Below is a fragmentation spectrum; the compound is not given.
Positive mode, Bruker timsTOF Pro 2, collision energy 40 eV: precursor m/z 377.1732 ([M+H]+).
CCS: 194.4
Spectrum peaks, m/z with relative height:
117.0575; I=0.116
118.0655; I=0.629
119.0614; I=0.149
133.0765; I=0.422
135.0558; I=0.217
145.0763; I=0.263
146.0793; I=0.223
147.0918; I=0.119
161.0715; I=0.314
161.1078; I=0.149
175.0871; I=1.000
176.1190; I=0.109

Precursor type [M+H]+; M(neutral) = 377.1732 - 1.0073 = 376.1659 Da.
For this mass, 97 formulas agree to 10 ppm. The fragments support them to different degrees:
C17H21FN6O3 0.0 ppm, 100%
C18H25N4O3P -1.3 ppm, 100%
C20H20N6O2 +3.1 ppm, 100%
Coverage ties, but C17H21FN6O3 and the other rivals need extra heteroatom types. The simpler C20H20N6O2 is right (+3.1 ppm; RDBE 14).
How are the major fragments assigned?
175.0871 C10H11N2O+, loss of C10H10N4O
161.0715 C9H9N2O+, loss of C11H12N4O
145.0763 C9H9N2+, loss of C11H12N4O2
133.0765 C8H9N2+, loss of C12H12N4O2
118.0655 C8H8N+, loss of C12H13N5O2
Record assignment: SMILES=Cc1ccccc1-c1nnn(CC(=O)N2c3ccccc3NC(=O)C2(C)C)n1; formula=C20H20N6O2
